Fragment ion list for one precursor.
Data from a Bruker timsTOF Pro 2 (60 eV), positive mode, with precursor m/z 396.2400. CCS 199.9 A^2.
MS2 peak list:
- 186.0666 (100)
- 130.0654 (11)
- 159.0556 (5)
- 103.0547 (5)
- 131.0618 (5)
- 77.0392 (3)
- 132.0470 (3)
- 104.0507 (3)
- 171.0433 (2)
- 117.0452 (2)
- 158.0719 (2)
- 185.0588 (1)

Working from [M+H]+: M = 396.2400 - 1.0073 = 395.2327 Da.
Accurate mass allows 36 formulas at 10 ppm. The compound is C22H29N5O2 (+1.5 ppm, 11 rings plus double bonds).
Assigned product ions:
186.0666 C10H8N3O+, loss of C12H22N2O
159.0556 C9H7N2O+, loss of C13H23N3O
131.0618 C8H7N2+, loss of C14H23N3O2
77.0392 C6H5+, loss of C16H25N5O2
Conclusion: 4-{1-methyl-4-[4-(3-methylpiperidine-1-carbonyl)piperidine-1-carbonyl]-1H-pyrazol-3-yl}pyridine, C22H29N5O2, C(=O)(C1CCN(C(=O)c2cn(C)nc2-c2ccncc2)CC1)N1CCCC(C)C1.
